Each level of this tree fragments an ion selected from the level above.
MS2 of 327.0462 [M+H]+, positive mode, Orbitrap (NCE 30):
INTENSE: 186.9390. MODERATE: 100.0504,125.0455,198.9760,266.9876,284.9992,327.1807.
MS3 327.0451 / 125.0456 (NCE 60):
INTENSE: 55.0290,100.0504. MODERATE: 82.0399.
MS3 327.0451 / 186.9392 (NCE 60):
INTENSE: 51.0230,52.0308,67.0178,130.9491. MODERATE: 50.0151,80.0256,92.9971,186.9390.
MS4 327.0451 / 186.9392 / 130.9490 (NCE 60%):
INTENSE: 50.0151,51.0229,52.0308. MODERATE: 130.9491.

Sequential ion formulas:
C12H16BrN4O2+, minus C8H11BrO gives C4H5N4O+
C12H16BrN4O2+, minus C6H12N4 gives C6H4BrO2+, minus C2O2 gives C4H4Br+
- Elemental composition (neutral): C12H15BrN4O2
- Translate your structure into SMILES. Cc1cc(Br)oc1C(=O)NCc1nncn1C(C)C
